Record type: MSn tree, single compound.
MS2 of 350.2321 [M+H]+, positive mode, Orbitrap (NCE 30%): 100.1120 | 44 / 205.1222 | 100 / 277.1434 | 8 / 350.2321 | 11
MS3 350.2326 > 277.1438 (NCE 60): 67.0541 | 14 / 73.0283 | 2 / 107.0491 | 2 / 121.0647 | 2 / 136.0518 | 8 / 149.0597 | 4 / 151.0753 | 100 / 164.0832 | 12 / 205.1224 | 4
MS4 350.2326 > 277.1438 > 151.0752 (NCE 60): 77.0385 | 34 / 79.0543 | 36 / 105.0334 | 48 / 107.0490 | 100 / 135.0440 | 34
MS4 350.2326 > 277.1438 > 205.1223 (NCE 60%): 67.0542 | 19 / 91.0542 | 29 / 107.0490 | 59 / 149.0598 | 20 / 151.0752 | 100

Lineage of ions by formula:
C20H32NO4+ -(C4H11N)-> C16H21O4+ -(C7H10O2)-> C9H11O2+
C20H32NO4+ -(C4H11N)-> C16H21O4+ -(C3H4O2)-> C13H17O2+
- Which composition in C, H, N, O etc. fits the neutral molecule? C20H31NO4
- Canonical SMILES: CCN(CC)CCOC(=O)C1(c2ccc(OC)c(OC)c2)CCCC1
